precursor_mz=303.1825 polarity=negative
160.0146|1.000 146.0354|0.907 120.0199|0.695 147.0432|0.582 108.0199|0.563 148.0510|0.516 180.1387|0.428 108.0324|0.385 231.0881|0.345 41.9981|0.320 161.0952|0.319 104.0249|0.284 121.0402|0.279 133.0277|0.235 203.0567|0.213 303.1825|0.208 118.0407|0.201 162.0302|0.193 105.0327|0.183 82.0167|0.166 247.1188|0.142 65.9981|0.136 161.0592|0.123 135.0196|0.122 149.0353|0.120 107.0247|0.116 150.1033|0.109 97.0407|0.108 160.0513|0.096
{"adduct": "[M-H]-", "neutral_mass": "304.1899", "candidate_formulas": "C16H24N4O2 (-0.5 ppm), C16H32OS2 (+1.0 ppm), C13H25FN4O3 (-4.2 ppm); 8 CHNOPSFCl formulas within 5 ppm", "formula": "C16H24N4O2", "fragments": "231.0881 C11H11N4O2-; 160.0146 C7H2N3O2-; 148.0510 C7H6N3O-; 147.0432 C7H5N3O-; 146.0354 C7H4N3O-; 133.0277 C6H3N3O-; 104.0249 C5H2N3-; 41.9981 CNO-", "diagnostic_ions": "41.9981 = cyanate", "smiles": "Cc1nn2cc[nH]c(=O)c2c1C(=O)N(CC(C)C)CC(C)C", "instrument": "Orbitrap ID-X", "collision_energy": "60% (normalized)"}
